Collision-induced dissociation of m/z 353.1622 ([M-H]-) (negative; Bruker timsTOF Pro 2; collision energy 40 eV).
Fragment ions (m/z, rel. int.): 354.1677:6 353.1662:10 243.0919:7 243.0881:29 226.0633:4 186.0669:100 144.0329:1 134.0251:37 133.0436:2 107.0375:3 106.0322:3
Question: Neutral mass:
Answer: 354.1692
Question: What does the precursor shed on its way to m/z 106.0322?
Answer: C13H17N3O2
Question: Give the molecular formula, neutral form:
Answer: C19H22N4O3
Question: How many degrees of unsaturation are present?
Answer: 11
Question: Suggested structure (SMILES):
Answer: O=C(CN1CCCCCCC1=O)Nc1ccc(Oc2cnccn2)cc1
Question: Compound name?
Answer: 2-(2-oxoazocan-1-yl)-N-[4-(pyrazin-2-yloxy)phenyl]acetamide
